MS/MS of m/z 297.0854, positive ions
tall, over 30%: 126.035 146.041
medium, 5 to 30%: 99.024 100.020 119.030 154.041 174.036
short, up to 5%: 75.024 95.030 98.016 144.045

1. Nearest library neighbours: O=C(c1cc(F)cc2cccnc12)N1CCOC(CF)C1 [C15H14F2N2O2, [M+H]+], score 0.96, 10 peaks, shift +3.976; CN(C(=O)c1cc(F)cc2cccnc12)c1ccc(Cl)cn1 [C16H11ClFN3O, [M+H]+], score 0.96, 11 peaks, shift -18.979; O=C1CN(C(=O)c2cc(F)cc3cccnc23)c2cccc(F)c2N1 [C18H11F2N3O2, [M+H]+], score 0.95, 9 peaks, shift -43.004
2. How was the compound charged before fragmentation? [M+H]+
3. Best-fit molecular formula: C14H11F3N2O2
4. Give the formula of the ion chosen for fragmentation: C14H12F3N2O2+
5. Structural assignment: O=C(c1cc(F)cc2cccnc12)N1CC(OC(F)F)C1
6. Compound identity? 8-[3-(difluoromethoxy)azetidine-1-carbonyl]-6-fluoroquinoline
7. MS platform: Bruker timsTOF Pro 2
8. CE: 60 eV
